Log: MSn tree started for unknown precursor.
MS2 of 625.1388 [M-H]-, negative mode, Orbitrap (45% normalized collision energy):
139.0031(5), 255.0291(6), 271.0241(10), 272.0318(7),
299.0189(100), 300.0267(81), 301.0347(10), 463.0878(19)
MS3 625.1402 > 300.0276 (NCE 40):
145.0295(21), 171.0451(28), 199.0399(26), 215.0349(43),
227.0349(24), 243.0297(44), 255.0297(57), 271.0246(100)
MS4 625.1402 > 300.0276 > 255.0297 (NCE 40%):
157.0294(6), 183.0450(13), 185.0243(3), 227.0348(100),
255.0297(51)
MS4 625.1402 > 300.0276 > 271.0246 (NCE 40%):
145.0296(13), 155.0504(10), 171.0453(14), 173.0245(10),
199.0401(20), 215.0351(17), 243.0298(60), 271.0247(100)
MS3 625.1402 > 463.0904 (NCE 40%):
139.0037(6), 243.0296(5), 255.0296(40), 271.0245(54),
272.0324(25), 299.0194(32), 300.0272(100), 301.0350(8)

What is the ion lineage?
C27H29O17- -(C12H21O10)-> C15H8O7- -(CHO2)-> C14H7O5-
C27H29O17- -(C12H21O10)-> C15H8O7- -(CHO)-> C14H7O6-
C27H29O17- -(C6H10O5)-> C21H19O12-
- Molecular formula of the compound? C27H30O17
- npclassifier: Shikimates and Phenylpropanoids; Flavonoids
- Which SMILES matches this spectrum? O=c1c(OC2OC(CO)C(O)C(O)C2O)c(-c2ccc(O)cc2)oc2c(OC3OC(CO)C(O)C(O)C3O)c(O)cc(O)c12
- Structure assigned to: Linocinamarin
